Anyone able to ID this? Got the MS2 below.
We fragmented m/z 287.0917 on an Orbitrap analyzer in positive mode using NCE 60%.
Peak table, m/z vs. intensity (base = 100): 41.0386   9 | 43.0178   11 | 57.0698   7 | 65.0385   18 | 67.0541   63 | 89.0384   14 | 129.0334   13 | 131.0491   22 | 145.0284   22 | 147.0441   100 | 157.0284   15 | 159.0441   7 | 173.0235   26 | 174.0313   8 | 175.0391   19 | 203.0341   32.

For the [M+H]+ case the neutral comes to 287.0917 - 1.0073 = 286.0844 Da.
Within 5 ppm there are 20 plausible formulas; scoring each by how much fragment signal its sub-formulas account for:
C7H16FN4O5P +0.7 ppm, 96%
C16H14O5 +1.0 ppm, 100%
C14H16F2O2S +1.8 ppm, 96%
Most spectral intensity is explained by C16H14O5; it sits at +1.0 ppm with RDBE 10.
With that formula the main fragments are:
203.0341 C11H7O4+, loss of C5H8O
175.0391 C10H7O3+, loss of C6H8O2
173.0235 C10H5O3+, loss of C6H10O2
157.0284 C10H5O2+, loss of C6H10O3
67.0541 C5H7+, loss of C11H8O5
65.0385 C5H5+, loss of C11H10O5
43.0178 C2H3O+, loss of C14H12O4
State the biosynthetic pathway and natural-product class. Shikimates and Phenylpropanoids; Coumarins
These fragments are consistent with Heraclenin, C16H14O5 (CC1(C)OC1COc1c2occc2cc2ccc(=O)oc12).
